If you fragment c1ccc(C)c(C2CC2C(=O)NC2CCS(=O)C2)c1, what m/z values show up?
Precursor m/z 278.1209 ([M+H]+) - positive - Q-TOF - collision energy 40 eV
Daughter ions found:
dominant at m/z 131.086 [C10H11+] 141.070 [C11H9+] 144.057 [C10H8O+] 159.081 [C11H11O+].
intermediate at m/z 91.054 [C7H7+] 103.021 [C4H7OS+] 115.055 [C9H7+] 116.062 [C9H8+].
